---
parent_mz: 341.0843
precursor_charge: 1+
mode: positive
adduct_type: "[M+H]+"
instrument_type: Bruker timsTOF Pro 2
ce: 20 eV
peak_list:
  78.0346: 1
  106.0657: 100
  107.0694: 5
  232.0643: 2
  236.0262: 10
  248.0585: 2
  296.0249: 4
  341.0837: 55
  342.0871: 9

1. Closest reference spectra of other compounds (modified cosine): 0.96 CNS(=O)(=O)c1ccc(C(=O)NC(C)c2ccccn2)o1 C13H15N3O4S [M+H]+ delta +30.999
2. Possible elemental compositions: C19H16O4S (+0.3 ppm), C14H17ClN4O2S (+2.8 ppm), C17H15F3O2S (+7.5 ppm); 106 CHNOPSFCl formulas within 10 ppm
3. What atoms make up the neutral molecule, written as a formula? C14H17ClN4O2S
4. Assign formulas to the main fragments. 296.0249 C12H11ClN3O2S+, 236.0262 C7H11ClN3O2S+, 106.0657 C7H8N+
5. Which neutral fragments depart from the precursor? C2H7N (dimethylamine or ethylamine) to 296.0249
6. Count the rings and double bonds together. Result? 8
7. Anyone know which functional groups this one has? sulfonamide; pyridine; aryl chloride
8. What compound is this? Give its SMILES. CCNc1ncc(S(=O)(=O)NCCc2ccccn2)cc1Cl
9. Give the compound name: 5-chloro-6-(ethylamino)-N-[2-(pyridin-2-yl)ethyl]pyridine-3-sulfonamide
